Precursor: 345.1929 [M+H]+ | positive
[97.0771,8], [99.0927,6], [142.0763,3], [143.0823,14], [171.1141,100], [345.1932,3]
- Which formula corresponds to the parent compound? C18H24N4O3
- Assigned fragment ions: 171.1141 C8H15N2O2+, 143.0823 C6H11N2O2+, 99.0927 C5H11N2+, 97.0771 C5H9N2+
- Compound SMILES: c1cccc(C)c1Cc1nnc(CN2CCN(C(=O)OCC)CC2)o1
- MS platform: Bruker timsTOF Pro 2
- Collision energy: 20/40/60 eV combined
- Collision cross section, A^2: 194.9
